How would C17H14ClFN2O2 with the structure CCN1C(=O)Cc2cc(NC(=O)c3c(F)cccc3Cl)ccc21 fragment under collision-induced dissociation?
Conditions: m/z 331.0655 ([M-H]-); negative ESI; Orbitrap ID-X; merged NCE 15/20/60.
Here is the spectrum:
peaks <- data.frame(mz_array = c(128.991, 172.027, 173.035, 201.066, 331.065),
  intensity_array = c(31, 6, 27, 100, 15),
  ion = c("C6H3ClF-", "C9H4N2O2-", "C9H5N2O2-", "C11H9N2O2-", "C17H13ClFN2O2-"))
